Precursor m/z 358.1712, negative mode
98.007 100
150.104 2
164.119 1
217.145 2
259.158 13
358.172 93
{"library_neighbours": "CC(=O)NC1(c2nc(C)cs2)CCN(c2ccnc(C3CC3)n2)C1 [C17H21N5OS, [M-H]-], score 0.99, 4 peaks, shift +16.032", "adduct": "[M-H]-", "formula": "C18H25N5OS", "groups": "amide, pyrrolidine, thiazole, pyrimidine", "smiles": "CC(=O)NC1(c2nc(C)cs2)CCN(c2cc(C)nc(C(C)C)n2)C1", "name": "N-[3-(4-methyl-1,3-thiazol-2-yl)-1-[6-methyl-2-(propan-2-yl)pyrimidin-4-yl]pyrrolidin-3-yl]acetamide", "instrument": "Bruker timsTOF Pro 2", "collision_energy": "20/40/60 eV combined", "ccs": "196.0"}
